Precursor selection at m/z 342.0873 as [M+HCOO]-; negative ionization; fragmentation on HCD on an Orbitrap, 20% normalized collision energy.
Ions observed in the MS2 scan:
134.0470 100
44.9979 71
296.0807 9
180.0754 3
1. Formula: C11H15N5O3S
2. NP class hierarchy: Carbohydrates / Nucleosides
3. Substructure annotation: alcohol, aniline nitrogen, thioether, imidazole, pyrimidine
4. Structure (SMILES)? CSCC1OC(n2cnc3c(N)ncnc32)C(O)C1O
5. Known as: 2-(6-aminopurin-9-yl)-5-(methylsulfanylmethyl)oxolane-3,4-diol
6. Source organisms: Homo sapiens, Ephedra distachya, Arabidopsis thaliana
